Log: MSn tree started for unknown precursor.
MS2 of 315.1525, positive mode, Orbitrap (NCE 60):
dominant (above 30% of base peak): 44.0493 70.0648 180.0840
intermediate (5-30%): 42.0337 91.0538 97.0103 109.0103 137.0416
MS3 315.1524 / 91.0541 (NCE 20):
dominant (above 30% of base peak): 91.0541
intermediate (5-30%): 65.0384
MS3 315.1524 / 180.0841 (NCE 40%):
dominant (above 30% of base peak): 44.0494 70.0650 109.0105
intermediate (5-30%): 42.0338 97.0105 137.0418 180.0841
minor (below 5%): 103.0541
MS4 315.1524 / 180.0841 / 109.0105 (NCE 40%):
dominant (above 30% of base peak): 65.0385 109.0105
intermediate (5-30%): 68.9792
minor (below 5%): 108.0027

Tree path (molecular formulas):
C18H23N2OS+, minus C11H16N2OS gives C7H7+
C18H23N2OS+, minus C8H9NO gives C10H14NS+, minus C4H9N gives C6H5S+
ADDUCT	[M+H]+
FORMULA	C18H22N2OS
SMILES	C1CC(c2cccs2)CCN1CC(=O)NCc1ccccc1
